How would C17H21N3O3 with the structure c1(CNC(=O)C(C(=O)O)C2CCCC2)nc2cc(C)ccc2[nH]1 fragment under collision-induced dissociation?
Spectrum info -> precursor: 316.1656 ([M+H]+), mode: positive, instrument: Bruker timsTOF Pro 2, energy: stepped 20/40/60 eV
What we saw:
MZ,RA
91.0549,4
118.0659,9
145.0769,100
162.1033,26
188.0826,6
272.1765,26
316.1661,21
CCS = 178.9
